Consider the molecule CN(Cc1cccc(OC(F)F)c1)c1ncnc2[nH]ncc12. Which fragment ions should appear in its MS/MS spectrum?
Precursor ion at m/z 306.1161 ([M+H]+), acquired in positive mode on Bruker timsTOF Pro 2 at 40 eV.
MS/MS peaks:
WEAK, below 5%: 123.067 238.109 [C13H12N5+]
MEDIUM, 5-30%: 107.050 [C7H7O+] 148.062 239.117 [C13H13N5+] 306.116 [C14H14F2N5O+]
STRONG, above 30% of base peak: 109.045 [C7H6F+] 157.047 [C8H7F2O+]
CCS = 164.2
